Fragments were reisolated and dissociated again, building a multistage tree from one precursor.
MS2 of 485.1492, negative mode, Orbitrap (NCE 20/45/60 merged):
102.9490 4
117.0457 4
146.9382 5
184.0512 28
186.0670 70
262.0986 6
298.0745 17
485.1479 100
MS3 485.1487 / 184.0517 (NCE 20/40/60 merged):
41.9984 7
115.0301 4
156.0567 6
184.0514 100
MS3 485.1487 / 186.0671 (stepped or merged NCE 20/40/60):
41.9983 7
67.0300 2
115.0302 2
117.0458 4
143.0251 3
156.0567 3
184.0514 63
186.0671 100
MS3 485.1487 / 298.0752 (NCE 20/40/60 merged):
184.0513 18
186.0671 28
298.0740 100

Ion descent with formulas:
C26H22ClN6O2-, minus C16H14ClN3O gives C10H8N3O-
C26H22ClN6O2-, minus C10H9N3O gives C16H13ClN3O-
Question: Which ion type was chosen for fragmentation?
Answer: [M-H]-
Question: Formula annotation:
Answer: C26H23ClN6O2
Question: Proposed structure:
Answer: c1cc(NC(=O)c2ccc(C(=O)Nc3ccc(C4=NCCN4)cc3)cc2Cl)ccc1C1=NCCN1
Question: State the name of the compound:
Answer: Wander
